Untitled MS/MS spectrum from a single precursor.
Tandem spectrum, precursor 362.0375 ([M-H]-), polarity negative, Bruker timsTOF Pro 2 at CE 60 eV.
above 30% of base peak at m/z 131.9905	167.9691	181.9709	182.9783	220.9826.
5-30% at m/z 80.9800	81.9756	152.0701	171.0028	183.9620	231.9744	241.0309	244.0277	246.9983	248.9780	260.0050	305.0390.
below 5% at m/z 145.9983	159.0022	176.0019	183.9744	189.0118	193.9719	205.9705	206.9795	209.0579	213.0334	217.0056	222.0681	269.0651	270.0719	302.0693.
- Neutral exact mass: 363.0444
- Deduce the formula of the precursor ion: C16H13ClN3O3S-
- What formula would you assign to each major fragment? 182.9783 C7H4ClN2S-; 167.9691 C7H3ClNS-; 131.9905 C7H2NS-
- m/z 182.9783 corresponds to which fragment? C7H4ClN2S-
- Loss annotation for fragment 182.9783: C9H9NO3
- What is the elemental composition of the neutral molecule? C16H14ClN3O3S
- From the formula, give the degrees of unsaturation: 11
- Notes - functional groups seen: amide, benzene ring, thiazole, aryl chloride
- Output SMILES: O=C(Nc1nc2ccc(Cl)cc2s1)c1coc(C2CCOCC2)n1
